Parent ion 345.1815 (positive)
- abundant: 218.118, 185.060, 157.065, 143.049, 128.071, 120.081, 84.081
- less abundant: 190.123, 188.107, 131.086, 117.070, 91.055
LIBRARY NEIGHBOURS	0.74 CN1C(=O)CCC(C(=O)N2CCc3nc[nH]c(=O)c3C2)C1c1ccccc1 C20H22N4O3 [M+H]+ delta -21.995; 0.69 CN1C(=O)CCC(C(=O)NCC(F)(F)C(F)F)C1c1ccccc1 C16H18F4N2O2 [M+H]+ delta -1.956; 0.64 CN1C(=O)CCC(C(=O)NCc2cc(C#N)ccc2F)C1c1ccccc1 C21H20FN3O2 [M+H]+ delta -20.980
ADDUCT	[M+H]+
CANDIDATE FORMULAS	C19H24N2O4 (+1.8 ppm), C17H29O5P (-3.0 ppm), C17H29FN2S2 (-4.1 ppm), C14H30FO6P (-6.3 ppm); 52 CHNOPSFCl formulas within 10 ppm
FORMULA	C19H24N2O4
SMILES	CN1C(=O)CCC(C(=O)N2CCCC(C(=O)O)C2)C1c1ccccc1
INSTRUMENT	Bruker timsTOF Pro 2
COLLISION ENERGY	40 eV
CCS	181.2
